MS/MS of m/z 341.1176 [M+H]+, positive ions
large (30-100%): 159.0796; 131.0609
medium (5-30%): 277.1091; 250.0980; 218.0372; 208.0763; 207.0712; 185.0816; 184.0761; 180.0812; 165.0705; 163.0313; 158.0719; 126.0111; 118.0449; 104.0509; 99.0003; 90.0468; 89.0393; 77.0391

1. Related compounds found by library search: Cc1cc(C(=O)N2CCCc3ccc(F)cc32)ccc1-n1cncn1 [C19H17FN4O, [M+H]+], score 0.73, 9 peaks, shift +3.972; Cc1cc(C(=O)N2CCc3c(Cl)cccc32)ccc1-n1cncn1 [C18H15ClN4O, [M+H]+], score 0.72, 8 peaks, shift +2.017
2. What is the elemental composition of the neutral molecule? C18H17ClN4O
3. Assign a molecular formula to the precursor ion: C18H18ClN4O+
4. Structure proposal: CCN(C(=O)c1ccc(-n2cncn2)c(C)c1)c1ccccc1Cl
5. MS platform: Bruker timsTOF Pro 2
6. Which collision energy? 60 eV
7. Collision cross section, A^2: 187.2
